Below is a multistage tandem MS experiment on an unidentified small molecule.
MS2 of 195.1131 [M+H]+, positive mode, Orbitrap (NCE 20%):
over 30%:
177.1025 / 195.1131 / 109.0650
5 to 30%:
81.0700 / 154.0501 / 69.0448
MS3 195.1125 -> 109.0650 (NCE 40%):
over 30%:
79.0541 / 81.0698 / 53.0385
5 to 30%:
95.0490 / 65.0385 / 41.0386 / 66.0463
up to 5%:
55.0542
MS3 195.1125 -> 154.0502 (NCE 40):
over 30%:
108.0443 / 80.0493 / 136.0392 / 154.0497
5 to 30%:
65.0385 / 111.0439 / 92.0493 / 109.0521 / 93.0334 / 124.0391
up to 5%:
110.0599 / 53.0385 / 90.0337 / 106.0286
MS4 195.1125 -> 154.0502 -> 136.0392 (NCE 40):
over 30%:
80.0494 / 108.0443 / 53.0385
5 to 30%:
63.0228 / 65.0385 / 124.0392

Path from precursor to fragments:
C10H15N2O2+ -(C3H6N2O)-> C7H9O+
- What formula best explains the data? C10H14N2O2
- Proposed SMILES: c1ccnn1C1CCCCC1C(=O)O
- Any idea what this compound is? 2-(1H-pyrazol-1-yl)cyclohexane-1-carboxylic acid
